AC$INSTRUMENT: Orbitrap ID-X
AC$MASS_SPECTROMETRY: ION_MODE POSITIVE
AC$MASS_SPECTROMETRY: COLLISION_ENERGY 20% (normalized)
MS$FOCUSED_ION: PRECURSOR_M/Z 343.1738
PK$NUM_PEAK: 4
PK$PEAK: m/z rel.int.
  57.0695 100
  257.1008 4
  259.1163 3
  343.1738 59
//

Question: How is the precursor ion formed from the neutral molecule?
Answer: [M+H]+
Question: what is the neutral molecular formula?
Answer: C16H21F3N4O
Question: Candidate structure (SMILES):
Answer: CC(C)(C)C(=O)N1CC2CN(c3nccc(C(F)(F)F)n3)CC2C1
